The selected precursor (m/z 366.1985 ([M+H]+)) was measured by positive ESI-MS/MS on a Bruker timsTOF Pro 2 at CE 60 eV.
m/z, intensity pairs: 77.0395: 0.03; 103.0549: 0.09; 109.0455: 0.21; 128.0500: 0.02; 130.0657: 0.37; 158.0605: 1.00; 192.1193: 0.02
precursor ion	C22H25FN3O+
fragments	158.0605 C10H8NO+, 109.0455 C7H6F+
diagnostic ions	109.0455 = fluorobenzyl
formula	C22H24FN3O
smiles	Cc1[nH]c2ccccc2c1C(=O)NC1CCN(Cc2ccccc2F)CC1
